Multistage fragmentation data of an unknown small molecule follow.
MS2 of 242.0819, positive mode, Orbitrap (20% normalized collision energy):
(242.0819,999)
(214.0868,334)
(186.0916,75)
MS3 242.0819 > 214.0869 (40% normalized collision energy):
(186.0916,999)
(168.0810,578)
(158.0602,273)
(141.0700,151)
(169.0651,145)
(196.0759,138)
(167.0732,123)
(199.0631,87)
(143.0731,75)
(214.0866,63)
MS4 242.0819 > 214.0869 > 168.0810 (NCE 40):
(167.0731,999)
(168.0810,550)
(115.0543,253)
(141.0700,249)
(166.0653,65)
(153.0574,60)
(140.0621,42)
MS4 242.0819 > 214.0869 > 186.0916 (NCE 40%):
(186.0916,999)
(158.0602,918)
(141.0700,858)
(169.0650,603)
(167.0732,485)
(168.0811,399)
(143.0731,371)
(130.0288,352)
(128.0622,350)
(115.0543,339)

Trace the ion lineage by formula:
C14H12NO3+ -(CO)-> C13H12NO2+ -(CH2O2)-> C12H10N+
C14H12NO3+ -(CO)-> C13H12NO2+ -(CO)-> C12H12NO+
- Which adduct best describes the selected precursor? [M+H]+
- Best-fit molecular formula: C14H11NO3
- SMILES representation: C12=C(NC(=O)C1(C)C)c1ccccc1C(=O)C2=O
